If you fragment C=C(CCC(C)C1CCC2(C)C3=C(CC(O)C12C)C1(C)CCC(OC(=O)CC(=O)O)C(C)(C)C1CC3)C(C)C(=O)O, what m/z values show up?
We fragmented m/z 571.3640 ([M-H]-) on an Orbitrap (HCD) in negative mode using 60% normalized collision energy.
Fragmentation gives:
57.0342[489] [C3H5O-], 59.0134[1000] [C2H3O2-], 259.2059[317] [C18H27O-], 261.2204[493]
